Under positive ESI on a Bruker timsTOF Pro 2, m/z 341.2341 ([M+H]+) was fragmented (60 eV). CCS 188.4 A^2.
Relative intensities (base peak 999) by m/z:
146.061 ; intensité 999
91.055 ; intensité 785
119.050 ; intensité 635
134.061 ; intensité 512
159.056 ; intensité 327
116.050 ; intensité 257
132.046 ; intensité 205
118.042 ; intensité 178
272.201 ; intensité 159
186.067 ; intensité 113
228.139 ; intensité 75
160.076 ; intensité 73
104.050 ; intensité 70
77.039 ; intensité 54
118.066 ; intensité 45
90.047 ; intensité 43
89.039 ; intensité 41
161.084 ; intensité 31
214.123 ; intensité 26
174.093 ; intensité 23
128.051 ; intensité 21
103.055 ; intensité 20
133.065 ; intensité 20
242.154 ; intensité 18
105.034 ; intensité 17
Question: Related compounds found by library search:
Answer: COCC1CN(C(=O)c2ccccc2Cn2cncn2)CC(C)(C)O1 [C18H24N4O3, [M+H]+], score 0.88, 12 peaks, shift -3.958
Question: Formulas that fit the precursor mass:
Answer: C20H28N4O (+1.5 ppm), C16H33FO6 (+2.1 ppm), C19H32O5 (+5.4 ppm), C16H34ClFN2O2 (-7.2 ppm), C17H32N4OS (-8.4 ppm); 22 CHNOPSFCl formulas within 10 ppm
Question: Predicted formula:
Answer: C20H28N4O
Question: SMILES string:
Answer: CCC1(CC)CCCN(C(=O)c2ccccc2Cn2cncn2)CC1
Question: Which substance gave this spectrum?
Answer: 4,4-diethyl-1-{2-[(1H-1,2,4-triazol-1-yl)methyl]benzoyl}azepane
